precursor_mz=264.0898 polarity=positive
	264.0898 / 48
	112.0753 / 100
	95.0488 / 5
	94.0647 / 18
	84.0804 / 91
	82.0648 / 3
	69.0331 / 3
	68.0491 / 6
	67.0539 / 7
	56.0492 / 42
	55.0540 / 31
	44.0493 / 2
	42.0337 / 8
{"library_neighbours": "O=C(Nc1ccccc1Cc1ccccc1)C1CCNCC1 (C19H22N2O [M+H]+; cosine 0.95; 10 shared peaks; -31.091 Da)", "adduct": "[M+H]+", "formula": "C13H14ClN3O", "fragments": "84.0804 C5H10N+, 68.0491 C4H6N+, 67.0539 C5H7+, 56.0492 C3H6N+, 55.0540 C4H7+, 42.0337 C2H4N+", "diagnostic_ions": "84.0804 = tetrahydropyridinium (piperidine type)", "smiles": "Clc1ccc(-c2noc(C3CCNCC3)n2)cc1", "instrument": "Orbitrap ID-X", "collision_energy": "NCE 20/30/60 merged"}
